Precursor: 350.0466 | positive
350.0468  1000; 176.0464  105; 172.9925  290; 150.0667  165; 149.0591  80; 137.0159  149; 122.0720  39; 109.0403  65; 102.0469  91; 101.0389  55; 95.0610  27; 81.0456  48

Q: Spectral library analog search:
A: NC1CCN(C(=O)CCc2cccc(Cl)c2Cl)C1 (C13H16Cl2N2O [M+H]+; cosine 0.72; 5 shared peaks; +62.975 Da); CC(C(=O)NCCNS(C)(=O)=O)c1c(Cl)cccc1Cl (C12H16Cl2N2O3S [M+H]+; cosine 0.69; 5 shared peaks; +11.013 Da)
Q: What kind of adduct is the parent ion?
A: [M+H]+
Q: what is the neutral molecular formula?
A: C16H13Cl2N3O2
Q: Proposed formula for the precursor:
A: C16H14Cl2N3O2+
Q: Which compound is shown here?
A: 2-(3,4-dichlorophenyl)-N-{3-methyl-[1,2]oxazolo[5,4-b]pyridin-5-yl}propanamide
Q: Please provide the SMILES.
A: Clc1cc(C(C)C(=O)Nc2cnc3onc(C)c3c2)ccc1Cl
Q: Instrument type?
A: Bruker timsTOF Pro 2
Q: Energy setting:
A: stepped 20/40/60 eV
Q: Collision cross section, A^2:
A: 184.9
